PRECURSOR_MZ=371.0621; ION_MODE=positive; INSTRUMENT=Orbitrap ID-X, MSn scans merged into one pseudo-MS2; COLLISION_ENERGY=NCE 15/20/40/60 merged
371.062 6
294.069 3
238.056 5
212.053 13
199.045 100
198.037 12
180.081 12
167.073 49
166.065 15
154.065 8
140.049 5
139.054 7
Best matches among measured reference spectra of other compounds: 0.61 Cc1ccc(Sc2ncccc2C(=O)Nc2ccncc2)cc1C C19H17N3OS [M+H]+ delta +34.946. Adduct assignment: [M+H]+. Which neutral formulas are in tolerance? C27H11Cl (-0.3 ppm), C16H16ClFN2O3S (-1.6 ppm), C17H14N4O2S2 (-2.7 ppm), C9H22Cl2FN4O2PS (-3.8 ppm), C9H21ClFN2O6PS (+4.8 ppm); 91 CHNOPSFCl formulas within 5 ppm. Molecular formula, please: C17H14N4O2S2. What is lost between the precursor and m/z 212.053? C4H5N3O2S. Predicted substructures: amide; aniline nitrogen; thioether; benzene ring. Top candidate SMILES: C(c1nnc(SCC(N)=O)o1)N1c2ccccc2Sc2ccccc21. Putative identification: 2-{[5-(10H-phenothiazin-10-ylmethyl)-1,3,4-oxadiazol-2-yl]sulfanyl}acetamide.
